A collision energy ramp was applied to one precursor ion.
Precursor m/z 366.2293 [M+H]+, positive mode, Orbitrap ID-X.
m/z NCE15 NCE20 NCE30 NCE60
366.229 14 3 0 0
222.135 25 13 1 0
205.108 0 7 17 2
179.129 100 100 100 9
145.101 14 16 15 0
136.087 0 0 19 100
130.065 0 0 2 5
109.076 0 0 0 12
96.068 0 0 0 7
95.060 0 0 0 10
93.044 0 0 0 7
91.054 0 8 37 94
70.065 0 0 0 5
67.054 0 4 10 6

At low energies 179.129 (C9H15N4+) dominates the spectrum; 136.087 (C7H10N3+) does so at high energies.
Q: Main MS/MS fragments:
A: 222.135 C10H16N5O+; 205.108 C10H13N4O+; 179.129 C9H15N4+; 145.101 C11H13+; 136.087 C7H10N3+; 109.076 C6H9N2+; 91.054 C7H7+; 67.054 C5H7+
Q: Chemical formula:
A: C21H27N5O
Q: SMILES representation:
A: N1(c2nccnc2C)CCN(C(=O)NC(CCC=C)c2ccccc2)CC1
